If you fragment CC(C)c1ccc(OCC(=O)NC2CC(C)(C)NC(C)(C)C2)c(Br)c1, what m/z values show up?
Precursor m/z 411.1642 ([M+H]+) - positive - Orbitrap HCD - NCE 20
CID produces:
- Tall (30-100%): 58.0649; 123.1164; 338.0749; 411.1648
- Medium (5-30%): 140.1432; 394.1381
- Short (0-5%): 272.0276
